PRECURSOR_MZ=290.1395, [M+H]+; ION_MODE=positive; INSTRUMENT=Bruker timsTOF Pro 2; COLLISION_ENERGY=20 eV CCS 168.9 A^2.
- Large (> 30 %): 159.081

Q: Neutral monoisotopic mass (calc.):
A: 289.1314
Q: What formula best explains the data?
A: C16H19NO4
Q: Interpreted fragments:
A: 159.081 C11H11O+
Q: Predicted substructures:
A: carboxylic acid, amide, benzene ring, morpholine
Q: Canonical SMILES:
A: O=C(O)C1COCCN1C(=O)c1ccc2c(c1)CCCC2
